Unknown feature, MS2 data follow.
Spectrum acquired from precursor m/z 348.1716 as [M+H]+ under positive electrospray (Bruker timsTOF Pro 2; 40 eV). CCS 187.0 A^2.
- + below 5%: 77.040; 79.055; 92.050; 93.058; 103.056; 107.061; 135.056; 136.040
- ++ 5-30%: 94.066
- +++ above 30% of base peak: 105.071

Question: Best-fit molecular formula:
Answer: C21H21N3O2
Question: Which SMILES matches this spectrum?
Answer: Cc1ccccc1CN(Cc1cccnc1)C(=O)c1cc(C2CC2)on1
